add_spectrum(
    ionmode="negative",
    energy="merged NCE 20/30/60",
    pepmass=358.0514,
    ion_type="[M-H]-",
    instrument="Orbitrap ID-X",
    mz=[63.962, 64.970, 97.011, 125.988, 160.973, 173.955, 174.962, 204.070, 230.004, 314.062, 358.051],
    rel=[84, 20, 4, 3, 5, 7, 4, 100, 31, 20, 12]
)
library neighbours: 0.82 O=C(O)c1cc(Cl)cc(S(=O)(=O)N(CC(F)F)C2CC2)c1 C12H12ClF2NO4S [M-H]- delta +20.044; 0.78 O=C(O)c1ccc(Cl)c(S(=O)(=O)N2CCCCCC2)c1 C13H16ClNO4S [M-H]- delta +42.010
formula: C15H18ClNO5S
rdbe: 7
groups: carboxylic acid, sulfonamide, benzene ring, aryl chloride
smiles: c1c(Cl)cc(S(=O)(=O)N(CC2CCOC2)C2CC2)cc1C(=O)O
